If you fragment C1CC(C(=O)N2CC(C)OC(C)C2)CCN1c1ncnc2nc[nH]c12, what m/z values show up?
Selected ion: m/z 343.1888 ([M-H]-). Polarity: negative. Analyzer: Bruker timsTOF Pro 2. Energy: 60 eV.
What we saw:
{"peaks": [[343.187, 4.2], [228.093, 7.5], [202.075, 6.1], [200.092, 17.0], [186.082, 14.1], [186.078, 13.4], [186.070, 6.8], [160.063, 75.5], [158.047, 100.0], [146.046, 55.7], [144.032, 20.3], [134.047, 45.2], [133.052, 8.1], [133.048, 14.7], [133.042, 33.4], [132.043, 8.3], [118.029, 37.7], [117.019, 56.3], [92.024, 19.6], [90.011, 6.4]]}
Ion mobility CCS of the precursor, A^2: 181.3
